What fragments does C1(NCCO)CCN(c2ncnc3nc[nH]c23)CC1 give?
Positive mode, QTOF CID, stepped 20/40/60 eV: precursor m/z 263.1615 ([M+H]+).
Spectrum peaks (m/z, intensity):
above 30% of base peak: 119.036 [C5H3N4+],148.063 [C6H6N5+],174.079 [C8H8N5+],202.110 [C10H12N5+],263.162 [C12H19N6O+]. 5-30%: 121.052 [C5H5N4+]. below 5%: 92.025,94.041,136.063 [C5H6N5+],160.062 [C7H6N5+].
CCS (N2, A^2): 156.7
